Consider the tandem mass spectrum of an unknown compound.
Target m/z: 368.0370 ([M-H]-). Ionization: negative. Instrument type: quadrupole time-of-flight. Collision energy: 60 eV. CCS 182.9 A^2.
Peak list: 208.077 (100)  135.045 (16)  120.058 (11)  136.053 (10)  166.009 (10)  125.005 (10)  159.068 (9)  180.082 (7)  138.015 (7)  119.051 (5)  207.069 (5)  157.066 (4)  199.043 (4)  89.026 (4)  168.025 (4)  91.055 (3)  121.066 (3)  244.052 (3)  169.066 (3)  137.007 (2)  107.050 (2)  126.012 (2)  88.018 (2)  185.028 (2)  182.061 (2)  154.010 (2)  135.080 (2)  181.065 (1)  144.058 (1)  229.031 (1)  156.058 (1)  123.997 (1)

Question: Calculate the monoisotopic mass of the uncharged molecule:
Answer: 369.0438
Question: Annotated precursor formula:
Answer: C16H15ClNO5S-
Question: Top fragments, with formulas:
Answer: 199.043 C9H11O3S-, 119.051 C8H7O-, 91.055 C7H7-
Question: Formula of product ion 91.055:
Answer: C7H7-
Question: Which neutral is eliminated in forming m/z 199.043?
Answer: C7H4ClNO2
Question: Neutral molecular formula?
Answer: C16H16ClNO5S
Question: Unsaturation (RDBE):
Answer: 9
Question: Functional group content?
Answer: carboxylic acid; methoxy; aniline nitrogen; sulfonamide; benzene ring; aryl chloride
Question: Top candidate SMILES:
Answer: COc1cc(C)c(S(=O)(=O)Nc2ccc(Cl)c(C(=O)O)c2)cc1C
